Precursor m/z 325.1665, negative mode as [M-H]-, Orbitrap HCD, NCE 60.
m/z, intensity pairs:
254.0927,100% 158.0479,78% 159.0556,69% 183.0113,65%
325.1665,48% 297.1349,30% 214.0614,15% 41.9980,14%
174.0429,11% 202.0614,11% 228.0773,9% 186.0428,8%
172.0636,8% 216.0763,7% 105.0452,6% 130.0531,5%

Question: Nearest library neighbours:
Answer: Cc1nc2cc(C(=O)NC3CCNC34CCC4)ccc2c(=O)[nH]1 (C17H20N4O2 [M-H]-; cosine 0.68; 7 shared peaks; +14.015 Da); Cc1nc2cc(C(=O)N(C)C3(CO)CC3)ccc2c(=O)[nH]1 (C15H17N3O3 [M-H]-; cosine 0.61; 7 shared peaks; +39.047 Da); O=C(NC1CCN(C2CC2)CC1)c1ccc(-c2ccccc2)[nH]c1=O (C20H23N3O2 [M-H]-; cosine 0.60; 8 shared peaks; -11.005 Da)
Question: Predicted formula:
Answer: C18H22N4O2
Question: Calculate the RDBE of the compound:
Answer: 10
Question: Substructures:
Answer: amide; tertiary amine; pyridine; pyrrolidine
Question: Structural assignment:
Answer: Cc1ccc2c(=O)c(C(=O)N3CCC(N4CCCC4)C3)c[nH]c2n1
